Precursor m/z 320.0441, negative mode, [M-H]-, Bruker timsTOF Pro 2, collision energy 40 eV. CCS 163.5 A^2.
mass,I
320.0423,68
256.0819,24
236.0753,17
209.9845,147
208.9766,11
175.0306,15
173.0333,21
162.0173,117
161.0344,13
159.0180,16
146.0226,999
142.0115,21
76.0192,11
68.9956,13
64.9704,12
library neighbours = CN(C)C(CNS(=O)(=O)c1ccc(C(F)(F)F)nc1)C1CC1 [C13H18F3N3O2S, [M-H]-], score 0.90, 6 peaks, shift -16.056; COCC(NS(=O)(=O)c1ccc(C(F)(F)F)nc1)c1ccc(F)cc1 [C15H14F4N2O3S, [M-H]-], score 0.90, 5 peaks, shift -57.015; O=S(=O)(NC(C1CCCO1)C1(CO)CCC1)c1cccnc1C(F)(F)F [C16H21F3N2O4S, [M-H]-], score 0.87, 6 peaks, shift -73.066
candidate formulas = C12H8FN5O5 (+1.3 ppm), C10H10F3N5O2S (+2.0 ppm), C12H17ClNO5P (-6.0 ppm), C12H17ClFN3S2 (-7.1 ppm), C10H7F4N5O3 (+9.0 ppm); 76 CHNOPSFCl formulas within 10 ppm
formula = C10H10F3N5O2S
precursor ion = C10H9F3N5O2S-
fragments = 209.9845 C6H3F3NO2S-, 146.0226 C6H3F3N-
smiles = Cn1cnnc1CNS(=O)(=O)c1ccc(C(F)(F)F)nc1
